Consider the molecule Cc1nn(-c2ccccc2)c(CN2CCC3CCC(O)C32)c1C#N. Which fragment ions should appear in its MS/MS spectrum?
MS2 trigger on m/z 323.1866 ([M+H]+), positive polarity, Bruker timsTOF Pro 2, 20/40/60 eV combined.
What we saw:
mz,intensity
77.039,51
82.066,32
101.039,99
110.097,33
115.054,35
126.092,73
128.050,422
142.065,60
154.053,49
155.061,497
169.076,107
179.061,47
181.064,94
196.087,999
305.176,244
323.187,738
Ion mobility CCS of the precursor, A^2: 178.4
